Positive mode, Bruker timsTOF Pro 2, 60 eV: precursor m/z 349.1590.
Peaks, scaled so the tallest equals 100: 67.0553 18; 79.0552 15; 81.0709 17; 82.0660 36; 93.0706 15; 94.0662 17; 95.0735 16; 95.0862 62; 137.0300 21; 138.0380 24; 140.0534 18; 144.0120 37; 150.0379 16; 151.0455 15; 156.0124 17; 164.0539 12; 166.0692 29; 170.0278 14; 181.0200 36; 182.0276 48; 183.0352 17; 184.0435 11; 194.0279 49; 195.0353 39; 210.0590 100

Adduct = [M+H]+
Formula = C18H24N2O3S
Smiles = c1(C2CCN(C(=O)CC3=CCCCC3)CC2)nc(C)c(C(=O)O)s1
